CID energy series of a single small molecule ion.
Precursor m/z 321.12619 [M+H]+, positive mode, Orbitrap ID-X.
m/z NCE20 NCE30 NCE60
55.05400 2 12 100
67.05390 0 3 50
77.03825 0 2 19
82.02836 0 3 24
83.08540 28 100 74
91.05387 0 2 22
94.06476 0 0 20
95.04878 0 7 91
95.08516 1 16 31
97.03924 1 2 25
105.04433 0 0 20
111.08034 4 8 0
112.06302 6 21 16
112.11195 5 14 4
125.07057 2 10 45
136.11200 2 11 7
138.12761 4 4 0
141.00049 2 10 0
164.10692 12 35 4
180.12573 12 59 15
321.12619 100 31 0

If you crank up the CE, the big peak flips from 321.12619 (C16H21N2O3S+) to 55.05400 (C4H7+).
1. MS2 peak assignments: 180.12573 C10H16N2O+; 164.10692 C10H14NO+; 141.00049 C6H5O2S+; 136.11200 C9H14N+; 125.07057 C6H9N2O+; 112.06302 C5H8N2O+; 105.04433 C6H5N2+; 97.03924 C4H5N2O+
2. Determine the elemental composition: C16H20N2O3S
3. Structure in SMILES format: c1ccccc1S(=O)(=O)Nc1onc(C2CCCCC2)c1C
